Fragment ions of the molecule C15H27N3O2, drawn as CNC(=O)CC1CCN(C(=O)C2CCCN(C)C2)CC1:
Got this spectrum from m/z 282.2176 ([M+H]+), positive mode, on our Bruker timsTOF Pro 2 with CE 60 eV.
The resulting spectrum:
68.050; 43
70.066; 434
80.050; 22
81.058; 38
82.066; 157
83.073; 43
84.081; 24
96.082; 158
98.097; 1000
126.092; 47
CCS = 169.0
